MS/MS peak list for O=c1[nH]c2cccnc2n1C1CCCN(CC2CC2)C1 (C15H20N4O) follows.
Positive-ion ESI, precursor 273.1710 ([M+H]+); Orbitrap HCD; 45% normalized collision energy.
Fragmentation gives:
strong (>30%): 55.0541 84.0806 138.1276
medium (5-30%): 96.0806 110.0963 136.0505 219.1242
weak (<5%): 56.0494 82.0650 136.1120 190.0975 273.1715
